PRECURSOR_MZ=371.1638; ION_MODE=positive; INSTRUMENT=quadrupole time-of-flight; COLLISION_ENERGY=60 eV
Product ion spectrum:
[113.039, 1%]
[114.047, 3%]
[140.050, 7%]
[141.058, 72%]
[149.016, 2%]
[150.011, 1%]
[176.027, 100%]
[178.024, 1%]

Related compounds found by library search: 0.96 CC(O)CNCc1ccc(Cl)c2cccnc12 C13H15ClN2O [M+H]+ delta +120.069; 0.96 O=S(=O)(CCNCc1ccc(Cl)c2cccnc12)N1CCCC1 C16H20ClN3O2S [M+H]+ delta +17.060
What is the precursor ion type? [M+H]+
Deduce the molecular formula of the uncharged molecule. C20H23ClN4O
What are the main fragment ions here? 176.027 C10H7ClN+; 141.058 C10H7N+; 140.050 C10H6N+
Molecular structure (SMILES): OCCn1nccc1C1CCN(Cc2cc(Cl)cc3cccnc23)CC1
